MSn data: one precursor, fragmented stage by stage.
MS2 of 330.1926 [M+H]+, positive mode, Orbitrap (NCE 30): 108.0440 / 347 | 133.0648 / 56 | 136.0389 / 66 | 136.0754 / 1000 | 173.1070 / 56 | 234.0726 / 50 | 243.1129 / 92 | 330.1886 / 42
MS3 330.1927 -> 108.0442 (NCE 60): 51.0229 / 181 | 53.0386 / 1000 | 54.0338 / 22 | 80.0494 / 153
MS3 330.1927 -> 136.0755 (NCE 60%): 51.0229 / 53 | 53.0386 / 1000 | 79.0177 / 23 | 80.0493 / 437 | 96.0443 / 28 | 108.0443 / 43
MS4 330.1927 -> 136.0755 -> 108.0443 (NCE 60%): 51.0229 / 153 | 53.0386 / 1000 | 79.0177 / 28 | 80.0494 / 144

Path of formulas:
C17H24N5O2+ -(C11H18N4O)-> C6H6NO+
C17H24N5O2+ -(C9H14N4O)-> C8H10NO+ -(C2H4)-> C6H6NO+
FORMULA: C17H23N5O2
SMILES: CCOc1ccc(CN2CCC(NC(=O)c3ccnn3C)C2)cn1
